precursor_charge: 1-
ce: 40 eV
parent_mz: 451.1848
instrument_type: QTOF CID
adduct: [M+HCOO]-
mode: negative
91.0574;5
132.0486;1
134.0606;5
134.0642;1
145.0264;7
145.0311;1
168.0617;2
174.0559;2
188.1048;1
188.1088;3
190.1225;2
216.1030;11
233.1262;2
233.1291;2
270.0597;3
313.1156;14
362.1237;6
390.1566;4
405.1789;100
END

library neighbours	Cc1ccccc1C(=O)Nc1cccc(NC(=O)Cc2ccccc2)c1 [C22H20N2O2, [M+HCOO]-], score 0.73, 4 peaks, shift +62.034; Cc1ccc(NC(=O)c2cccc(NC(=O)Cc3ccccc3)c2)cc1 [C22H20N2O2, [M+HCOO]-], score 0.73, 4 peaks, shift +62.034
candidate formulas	C22H25F3N2O2 (-0.5 ppm), C24H29ClF2O (-2.2 ppm), C21H27FN2O5 (-9.4 ppm), C17H23F5N6 (-9.5 ppm); 116 CHNOPSFCl formulas within 10 ppm
formula	C22H25F3N2O2
fragments	405.1789 C22H24F3N2O2-; 313.1156 C18H15F2N2O-; 216.1030 C13H14NO2-; 145.0264 C7H4F3-; 134.0606 C8H8NO-
groups	amide, benzene ring, trifluoromethyl
smiles	Cc1ccccc1C(=O)NC(C(=O)NC(C)c1cccc(C(F)(F)F)c1)C(C)C
